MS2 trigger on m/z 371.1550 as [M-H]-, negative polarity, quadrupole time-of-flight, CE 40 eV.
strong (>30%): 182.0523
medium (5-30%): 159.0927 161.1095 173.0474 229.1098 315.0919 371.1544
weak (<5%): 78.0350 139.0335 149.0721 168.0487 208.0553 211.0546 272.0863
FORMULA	C19H24N4O2S
SMILES	CC1(C)CN(C(=O)Nc2ncc(C3CCOCC3)s2)C1c1ccncc1
